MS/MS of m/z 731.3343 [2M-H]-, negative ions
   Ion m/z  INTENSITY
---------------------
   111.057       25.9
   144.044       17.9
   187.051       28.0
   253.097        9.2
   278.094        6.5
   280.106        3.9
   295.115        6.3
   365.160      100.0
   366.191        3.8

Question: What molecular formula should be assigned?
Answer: C20H22N4O3
Question: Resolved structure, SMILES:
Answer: CC(C)c1nc(C2CCCN(C(=O)c3cc(=O)c4ccccc4[nH]3)C2)no1
Question: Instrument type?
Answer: Bruker timsTOF Pro 2
Question: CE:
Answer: 60 eV
Question: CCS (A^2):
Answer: 270.6
